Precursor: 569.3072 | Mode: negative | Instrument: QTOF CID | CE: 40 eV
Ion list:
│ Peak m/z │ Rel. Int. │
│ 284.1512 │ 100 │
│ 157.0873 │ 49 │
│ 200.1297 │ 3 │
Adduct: [2M-H]-
Formula: C14H23NO5
Smiles: CC1OC(C)C(C(=O)N2CCOC(CC(=O)O)C2)C1C
